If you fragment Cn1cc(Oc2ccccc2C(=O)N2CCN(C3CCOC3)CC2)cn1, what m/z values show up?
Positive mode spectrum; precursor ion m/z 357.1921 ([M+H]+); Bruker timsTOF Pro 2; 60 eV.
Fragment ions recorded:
ABUNDANT [>30%]: m/z 77.0396, 91.0548, 105.0342, 121.0290, 133.0292, 146.0607, 147.0447, 160.0400, 174.0556, 201.0668
LESS ABUNDANT [5-30%]: m/z 157.0292, 159.0324
